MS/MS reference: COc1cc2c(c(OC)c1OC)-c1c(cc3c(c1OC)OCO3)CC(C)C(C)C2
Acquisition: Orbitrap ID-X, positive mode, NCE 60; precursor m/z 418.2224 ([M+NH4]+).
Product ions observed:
strong (>30%): 227.070 242.094 [C15H14O3+] 269.081 [C16H13O4+] 285.076 [C16H13O5+] 300.100
medium (5-30%): 199.075 [C13H11O2+] 211.075 239.070 [C15H11O3+] 240.078 [C15H12O3+] 241.086 [C15H13O3+] 243.065 255.065 [C15H11O4+] 257.081 [C15H13O4+] 258.089 [C15H14O4+] 270.089 [C16H14O4+] 271.060 [C15H11O5+] 271.097 [C16H15O4+] 273.112 [C16H17O4+] 299.092 [C17H15O5+] 301.108 [C17H17O5+]
